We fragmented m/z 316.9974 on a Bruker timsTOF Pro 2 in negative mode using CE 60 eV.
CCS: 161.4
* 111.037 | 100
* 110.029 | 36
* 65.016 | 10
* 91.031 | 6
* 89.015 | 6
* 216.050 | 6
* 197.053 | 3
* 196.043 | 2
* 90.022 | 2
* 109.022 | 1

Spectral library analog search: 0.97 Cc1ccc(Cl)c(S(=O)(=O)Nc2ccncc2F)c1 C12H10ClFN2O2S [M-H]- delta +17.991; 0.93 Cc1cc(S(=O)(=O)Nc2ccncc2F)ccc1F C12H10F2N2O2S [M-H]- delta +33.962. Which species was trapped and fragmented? [M-H]-. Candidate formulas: C12H9ClF2N2O2S (+1.7 ppm), C15H2F4N2O2 (-1.8 ppm), C8H9ClF2N2O7 (-6.2 ppm), C13H4F2N4O2S (+7.5 ppm), C9H4F6N2O4 (-9.0 ppm); 91 CHNOPSFCl formulas within 10 ppm. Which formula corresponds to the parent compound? C12H9ClF2N2O2S. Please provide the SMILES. Cc1cc(S(=O)(=O)Nc2ccncc2F)c(Cl)cc1F.
